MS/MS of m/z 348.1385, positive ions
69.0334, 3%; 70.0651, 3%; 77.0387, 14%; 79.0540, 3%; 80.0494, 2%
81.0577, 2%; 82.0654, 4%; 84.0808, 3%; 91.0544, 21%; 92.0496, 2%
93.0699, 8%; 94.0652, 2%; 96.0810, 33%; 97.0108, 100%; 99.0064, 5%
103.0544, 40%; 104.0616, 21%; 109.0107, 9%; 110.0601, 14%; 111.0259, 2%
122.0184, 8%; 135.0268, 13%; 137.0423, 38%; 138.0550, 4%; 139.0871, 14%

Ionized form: [M+H]+. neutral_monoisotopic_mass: 347.1304. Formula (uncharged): C17H21N3O3S. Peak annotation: 139.0871 C7H11N2O+; 137.0423 C8H9S+; 97.0108 C5H5S+; 96.0810 C6H10N+; 77.0387 C6H5+. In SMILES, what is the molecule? CC1(C2CC2)NC(=O)N(CC(=O)N2CCCC2c2ccsc2)C1=O. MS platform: Bruker timsTOF Pro 2. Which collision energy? 60 eV. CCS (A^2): 178.1.
